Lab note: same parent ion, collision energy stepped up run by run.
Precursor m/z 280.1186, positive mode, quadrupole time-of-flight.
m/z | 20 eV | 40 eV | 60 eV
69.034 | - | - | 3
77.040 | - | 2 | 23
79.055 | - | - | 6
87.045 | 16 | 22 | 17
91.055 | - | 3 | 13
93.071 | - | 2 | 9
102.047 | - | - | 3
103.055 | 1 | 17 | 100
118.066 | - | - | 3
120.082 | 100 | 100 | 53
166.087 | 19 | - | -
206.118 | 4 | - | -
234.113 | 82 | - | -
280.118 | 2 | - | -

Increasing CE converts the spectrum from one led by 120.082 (C8H10N+) to one led by 103.055 (C8H7+).
Which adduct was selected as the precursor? [M+H]+
Top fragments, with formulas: 234.113 C13H16NO3+; 166.087 C9H12NO2+; 120.082 C8H10N+; 103.055 C8H7+; 91.055 C7H7+; 87.045 C4H7O2+; 77.040 C6H5+
Top-ranked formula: C14H17NO5
Compound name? 2-[(1,4-dioxan-2-yl)formamido]-3-phenylpropanoic acid
SMILES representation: O=C(O)C(Cc1ccccc1)NC(=O)C1COCCO1
